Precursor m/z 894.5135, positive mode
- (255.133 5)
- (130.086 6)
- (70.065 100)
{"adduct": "[M+H]+", "neutral_mass": "893.5051", "formula": "C50H67N7O8", "fragments": "255.133 C12H19N2O4+; 130.086 C6H12NO2+; 70.065 C4H8N+", "diagnostic_ions": "70.065 = pyrrolinium (proline/pyrrolidine immonium)", "class": "Carboxylic acids and derivatives / Amino acids, peptides, and analogues", "groups": "amide; methoxy; aniline nitrogen; carbamate; benzene ring; pyrrolidine", "smiles": "c1cc(C2CCC(c3ccc(NC(=O)C4CCCN4C(=O)C(NC(=O)OC)C(C)C)cc3)N2c2ccc(C(C)(C)C)cc2)ccc1NC(=O)C1CCCN1C(=O)C(NC(=O)OC)C(C)C", "name": "Ombitasvir", "instrument": "Orbitrap ID-X", "collision_energy": "NCE 30%"}
